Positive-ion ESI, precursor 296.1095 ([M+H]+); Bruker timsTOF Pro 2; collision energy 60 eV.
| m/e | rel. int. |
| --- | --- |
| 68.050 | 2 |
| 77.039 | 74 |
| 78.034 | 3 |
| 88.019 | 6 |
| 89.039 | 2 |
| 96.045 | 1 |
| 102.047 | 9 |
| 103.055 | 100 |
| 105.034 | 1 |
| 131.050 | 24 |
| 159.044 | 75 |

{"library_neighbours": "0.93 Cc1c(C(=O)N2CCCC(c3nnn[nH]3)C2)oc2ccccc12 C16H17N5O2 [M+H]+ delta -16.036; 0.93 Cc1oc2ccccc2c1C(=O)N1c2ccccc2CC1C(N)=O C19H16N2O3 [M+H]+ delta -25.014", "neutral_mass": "295.1020", "candidate_formulas": "C15H15F2NO3 (+0.8 ppm), C9H17F4NO5 (-7.0 ppm), C9H18ClN5O4 (-8.5 ppm); 32 CHNOPSFCl formulas within 10 ppm", "formula": "C15H15F2NO3", "fragments": "159.044 C10H7O2+, 103.055 C8H7+, 77.039 C6H5+", "name": "(3S)-3-(difluoromethoxy)-1-(2-methyl-1-benzofuran-3-carbonyl)pyrrolidine", "smiles": "Cc1oc2ccccc2c1C(=O)N1CCC(OC(F)F)C1"}
